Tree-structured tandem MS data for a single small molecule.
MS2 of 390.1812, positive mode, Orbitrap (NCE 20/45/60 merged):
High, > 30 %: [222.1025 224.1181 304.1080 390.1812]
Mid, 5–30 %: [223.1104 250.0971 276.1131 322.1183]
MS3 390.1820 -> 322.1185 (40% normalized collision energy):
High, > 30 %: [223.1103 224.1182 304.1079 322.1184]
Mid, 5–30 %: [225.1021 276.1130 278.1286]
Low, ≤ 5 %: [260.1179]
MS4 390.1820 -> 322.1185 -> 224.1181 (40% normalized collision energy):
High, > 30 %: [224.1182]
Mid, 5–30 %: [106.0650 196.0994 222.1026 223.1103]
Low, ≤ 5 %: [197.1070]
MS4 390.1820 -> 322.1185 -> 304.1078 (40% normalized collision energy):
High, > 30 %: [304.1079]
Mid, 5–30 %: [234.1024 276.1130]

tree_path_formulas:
C23H24N3O3+ -(C5H8)-> C18H16N3O3+ -(C4H2O3)-> C14H14N3+
C23H24N3O3+ -(C5H8)-> C18H16N3O3+ -(H2O)-> C18H14N3O2+
1. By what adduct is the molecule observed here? [M+H]+
2. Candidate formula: C23H23N3O3
3. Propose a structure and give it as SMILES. CC1=CCC(C(=O)O)C(C(=O)Nc2ccc(-c3cn4cccc(C)c4n3)cc2)C1
